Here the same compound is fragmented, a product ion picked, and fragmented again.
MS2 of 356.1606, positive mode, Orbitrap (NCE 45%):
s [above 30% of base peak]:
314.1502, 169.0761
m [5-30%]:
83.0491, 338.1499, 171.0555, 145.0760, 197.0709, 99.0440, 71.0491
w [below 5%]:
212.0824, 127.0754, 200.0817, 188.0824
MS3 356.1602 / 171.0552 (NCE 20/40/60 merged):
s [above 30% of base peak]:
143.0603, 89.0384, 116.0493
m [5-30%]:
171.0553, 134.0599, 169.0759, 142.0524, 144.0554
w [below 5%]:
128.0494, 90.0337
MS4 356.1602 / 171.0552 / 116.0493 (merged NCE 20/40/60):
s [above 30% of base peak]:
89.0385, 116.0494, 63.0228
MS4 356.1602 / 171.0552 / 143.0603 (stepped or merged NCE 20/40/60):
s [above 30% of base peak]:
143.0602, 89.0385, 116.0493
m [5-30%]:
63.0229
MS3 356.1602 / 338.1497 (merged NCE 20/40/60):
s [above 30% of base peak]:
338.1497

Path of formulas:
C19H22N3O4+, minus C9H15NO3 gives C10H7N2O+, minus C2HNO gives C8H6N+
C19H22N3O4+, minus C9H15NO3 gives C10H7N2O+, minus CO gives C9H7N2+
C19H22N3O4+, minus H2O gives C19H20N3O3+
Which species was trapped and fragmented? [M+H]+. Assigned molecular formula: C19H21N3O4. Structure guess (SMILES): CC(=O)Nc1cccc2c(C(=O)N3CCC4(CC3)OCCO4)ccnc12. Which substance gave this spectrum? N-(4-{1,4-DIOXA-8-AZASPIRO[4.5]DECANE-8-CARBONYL}QUINOLIN-8-YL)ACETAMIDE.
